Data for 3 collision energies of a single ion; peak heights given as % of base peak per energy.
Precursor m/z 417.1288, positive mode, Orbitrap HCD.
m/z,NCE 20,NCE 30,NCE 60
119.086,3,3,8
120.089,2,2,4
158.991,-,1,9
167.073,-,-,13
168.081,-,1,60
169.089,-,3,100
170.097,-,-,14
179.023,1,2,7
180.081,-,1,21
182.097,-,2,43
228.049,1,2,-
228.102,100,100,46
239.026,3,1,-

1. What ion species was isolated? [M+H]+
2. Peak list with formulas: 228.102 C14H14NO2+, 182.097 C13H12N+, 180.081 C13H10N+, 170.097 C12H12N+, 168.081 C12H10N+
3. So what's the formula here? C21H21FN2O4S
4. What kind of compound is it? Carbazoles
5. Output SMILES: CN(C1CCc2c(c3ccccc3n2CC(=O)O)C1)S(=O)(=O)c1ccc(F)cc1
